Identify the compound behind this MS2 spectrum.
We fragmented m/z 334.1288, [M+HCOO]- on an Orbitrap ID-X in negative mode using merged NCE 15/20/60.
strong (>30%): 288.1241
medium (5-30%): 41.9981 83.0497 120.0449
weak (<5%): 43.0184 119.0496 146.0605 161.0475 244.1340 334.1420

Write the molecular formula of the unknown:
C16H19NO4
Annotation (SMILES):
CCOC1CC2(C1)CC2NC(=O)c1cccc(C(=O)O)c1
